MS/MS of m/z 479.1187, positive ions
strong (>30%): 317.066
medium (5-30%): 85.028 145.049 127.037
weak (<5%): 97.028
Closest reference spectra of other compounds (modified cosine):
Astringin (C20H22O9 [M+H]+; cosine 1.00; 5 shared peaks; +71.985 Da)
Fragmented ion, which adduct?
[M+H]+
Deduce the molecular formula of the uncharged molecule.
C22H22O12
MS2 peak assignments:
317.066 C16H13O7+; 145.049 C6H9O4+; 97.028 C5H5O2+; 85.028 C4H5O2+
Classification:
Flavonoid glycosides
Classify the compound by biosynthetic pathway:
Shikimates and Phenylpropanoids; Flavonoids
Output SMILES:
COc1cc(-c2oc3cc(O)cc(O)c3c(=O)c2OC2OC(CO)C(O)C(O)C2O)ccc1O
Can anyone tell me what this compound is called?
isorhamnetin-3-O-glucoside
Taxa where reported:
Ginkgo biloba, Brassica rapa, Anthyllis onobrychoides, among others
Instrument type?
Orbitrap ID-X
Collision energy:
NCE 20
